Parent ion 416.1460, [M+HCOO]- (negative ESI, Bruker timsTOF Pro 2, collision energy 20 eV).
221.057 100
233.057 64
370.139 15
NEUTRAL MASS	371.1481
CANDIDATE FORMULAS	C19H21N3O5 (-0.9 ppm), C22H26ClNS (+0.9 ppm), C9H22ClF4N7O2 (+4.9 ppm), C14H25Cl2F2N5 (+6.2 ppm), C10H17F4N9O2 (+9.9 ppm); 83 CHNOPSFCl formulas within 10 ppm
FORMULA	C19H21N3O5
SMILES	C(NC(=O)C1CC(=O)N(c2cc(C)ccc2OC)C1)c1ccc(C(N)=O)o1
